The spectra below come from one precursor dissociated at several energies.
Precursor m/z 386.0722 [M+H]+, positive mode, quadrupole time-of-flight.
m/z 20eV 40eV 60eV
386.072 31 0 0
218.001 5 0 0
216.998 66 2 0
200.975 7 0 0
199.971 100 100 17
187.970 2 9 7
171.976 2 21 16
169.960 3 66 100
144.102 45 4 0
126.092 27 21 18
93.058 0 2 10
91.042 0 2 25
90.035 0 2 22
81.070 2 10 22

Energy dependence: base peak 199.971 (C7H7BrNO+) at low CE -> 169.960 (C6H5BrN+) at high CE.
1. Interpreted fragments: 216.998 C7H10BrN2O+, 199.971 C7H7BrNO+, 171.976 C6H7BrN+, 169.960 C6H5BrN+, 144.102 C7H14NO2+, 126.092 C7H12NO+, 93.058 C6H7N+, 91.042 C6H5N+
2. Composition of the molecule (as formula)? C15H20BrN3O4
3. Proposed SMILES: COc1ncc(Br)cc1CNC(=O)NC1CCC(C(=O)O)CC1
